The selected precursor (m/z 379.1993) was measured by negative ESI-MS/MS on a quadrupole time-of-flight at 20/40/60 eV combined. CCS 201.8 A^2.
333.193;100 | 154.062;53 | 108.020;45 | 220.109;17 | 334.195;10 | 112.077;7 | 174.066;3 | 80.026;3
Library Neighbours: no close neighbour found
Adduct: [M+HCOO]-
Formula: C17H26N4O3
Smiles: n1(C2CCN(C(=O)C3(C)CCC3)CC2)cnc(C(=O)OCC)c1N
Name: ethyl 5-amino-1-[1-(1-methylcyclobutanecarbonyl)piperidin-4-yl]-1H-imidazole-4-carboxylate
